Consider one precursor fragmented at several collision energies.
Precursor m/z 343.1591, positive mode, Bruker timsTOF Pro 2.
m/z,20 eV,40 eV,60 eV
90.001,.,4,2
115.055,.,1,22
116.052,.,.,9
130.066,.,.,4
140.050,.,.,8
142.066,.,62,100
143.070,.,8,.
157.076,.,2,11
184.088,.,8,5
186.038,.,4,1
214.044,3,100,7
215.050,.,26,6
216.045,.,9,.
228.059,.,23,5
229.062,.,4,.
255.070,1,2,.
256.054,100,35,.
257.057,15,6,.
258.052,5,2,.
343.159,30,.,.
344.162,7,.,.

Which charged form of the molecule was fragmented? [M+H]+. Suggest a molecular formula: C18H22N4OS. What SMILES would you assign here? CCC(CC)NC(=O)CSc1nnc2cc(C)c3ccccc3n12. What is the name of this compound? 2-({5-methyl-[1,2,4]triazolo[4,3-a]quinolin-1-yl}sulfanyl)-N-(pentan-3-yl)acetamide.
